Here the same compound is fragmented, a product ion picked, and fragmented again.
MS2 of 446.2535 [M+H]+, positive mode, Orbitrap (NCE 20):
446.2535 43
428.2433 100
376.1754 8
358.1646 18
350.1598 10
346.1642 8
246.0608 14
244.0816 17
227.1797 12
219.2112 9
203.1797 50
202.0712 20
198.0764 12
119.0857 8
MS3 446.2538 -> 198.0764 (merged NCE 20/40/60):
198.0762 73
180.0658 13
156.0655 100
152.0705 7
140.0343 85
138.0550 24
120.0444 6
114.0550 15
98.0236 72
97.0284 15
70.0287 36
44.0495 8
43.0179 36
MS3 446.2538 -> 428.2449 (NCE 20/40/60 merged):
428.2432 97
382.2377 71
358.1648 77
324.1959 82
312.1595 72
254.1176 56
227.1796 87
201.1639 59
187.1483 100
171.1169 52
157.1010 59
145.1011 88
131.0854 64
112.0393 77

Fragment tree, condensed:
C25H36NO6+ -(C16H24O2)-> C9H12NO4+
C25H36NO6+ -(H2O)-> C25H34NO5+
1. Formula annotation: C25H35NO6
2. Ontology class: Lipids and lipid-like molecules > Prenol lipids > Sesquiterpenoids
3. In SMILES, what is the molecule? C(C)(=CC)C1C=CC2CC(C)CC(C)C2C1C(O)=C1C(=O)NC(CC(C)(O)C(=O)O)C1=O
